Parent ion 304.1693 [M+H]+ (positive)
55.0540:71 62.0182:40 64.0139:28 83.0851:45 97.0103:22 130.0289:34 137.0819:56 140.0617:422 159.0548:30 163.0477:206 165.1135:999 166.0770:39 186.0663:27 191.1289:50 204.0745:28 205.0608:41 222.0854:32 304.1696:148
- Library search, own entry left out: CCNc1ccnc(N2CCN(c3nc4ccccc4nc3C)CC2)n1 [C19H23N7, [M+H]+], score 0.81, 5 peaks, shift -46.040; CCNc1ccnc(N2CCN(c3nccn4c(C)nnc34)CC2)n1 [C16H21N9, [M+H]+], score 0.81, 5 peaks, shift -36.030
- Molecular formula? C14H18FN7
- Fragment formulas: 130.0289 C6H2N4+
- Proposed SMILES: CCNc1ccnc(N2CCN(c3ncc(F)cn3)CC2)n1
- Instrument: Orbitrap ID-X
- Which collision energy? 45% (normalized)
